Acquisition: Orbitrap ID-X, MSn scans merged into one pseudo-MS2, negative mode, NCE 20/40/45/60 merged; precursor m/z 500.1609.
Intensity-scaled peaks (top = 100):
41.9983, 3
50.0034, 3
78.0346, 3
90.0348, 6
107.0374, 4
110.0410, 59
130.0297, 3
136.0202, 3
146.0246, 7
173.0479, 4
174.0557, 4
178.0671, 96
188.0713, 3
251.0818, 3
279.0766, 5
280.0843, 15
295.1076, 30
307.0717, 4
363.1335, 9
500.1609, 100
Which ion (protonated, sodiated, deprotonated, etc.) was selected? [M-H]-. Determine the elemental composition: C28H24FN3O5. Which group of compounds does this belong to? Ethers. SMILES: COc1cc2nccc(Oc3ccc(NC(=O)C4(C(=O)Nc5ccc(F)cc5)CC4)cc3)c2cc1OC. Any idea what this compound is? Cabozantinib.
